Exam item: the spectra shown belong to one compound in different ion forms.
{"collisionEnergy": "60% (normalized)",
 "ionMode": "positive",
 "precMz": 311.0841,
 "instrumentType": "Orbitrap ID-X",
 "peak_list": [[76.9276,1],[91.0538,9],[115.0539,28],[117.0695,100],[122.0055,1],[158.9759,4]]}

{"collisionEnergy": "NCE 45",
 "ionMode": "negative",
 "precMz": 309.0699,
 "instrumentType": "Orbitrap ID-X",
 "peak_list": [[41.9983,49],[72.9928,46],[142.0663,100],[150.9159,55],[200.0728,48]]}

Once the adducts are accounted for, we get 310.0768 from 311.0841 as [M+H]+, 310.0772 from 309.0699 as [M-H]-.
{"formula": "C17H14N2O2S", "fragments": "from the [M+H]+ precursor, 117.0695 C9H9+, 115.0539 C9H7+, 91.0538 C7H7+", "smiles": "O=C(Nc1cc(-c2ccsc2)no1)C1(c2ccccc2)CC1", "name": "1-PHENYL-N-[3-(THIOPHEN-3-YL)-1,2-OXAZOL-5-YL]CYCLOPROPANE-1-CARBOXAMIDE"}
